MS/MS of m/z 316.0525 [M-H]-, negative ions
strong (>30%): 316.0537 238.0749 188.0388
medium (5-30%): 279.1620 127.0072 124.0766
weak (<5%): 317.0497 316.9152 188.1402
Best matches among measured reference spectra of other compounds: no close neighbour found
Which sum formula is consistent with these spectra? C12H16ClN3O3S
Fragment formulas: 238.0749 C11H13ClN3O-, 188.0388 C7H10NO3S-, 127.0072 C5H4ClN2-
What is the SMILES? CS(=O)(=O)N1CCCCC1C(=O)Nc1ccc(Cl)cn1
Instrument: Bruker timsTOF Pro 2
Energy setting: 20 eV
Collision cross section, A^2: 169.3
